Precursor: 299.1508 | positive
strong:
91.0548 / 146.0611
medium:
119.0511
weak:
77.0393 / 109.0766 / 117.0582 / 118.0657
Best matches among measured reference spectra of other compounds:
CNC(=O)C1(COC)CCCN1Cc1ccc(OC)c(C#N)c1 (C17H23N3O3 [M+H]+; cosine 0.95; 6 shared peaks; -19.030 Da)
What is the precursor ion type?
[M+H]+
Assigned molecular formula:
C16H18N4O2
Do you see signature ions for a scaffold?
91.0548 = benzyl/tropylium; 77.0393 = phenyl
Structure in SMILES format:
COc1ccc(CNC2CCOC2c2ccn[nH]2)cc1C#N
Instrument:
Bruker timsTOF Pro 2
Collision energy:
40 eV
CCS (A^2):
173.4
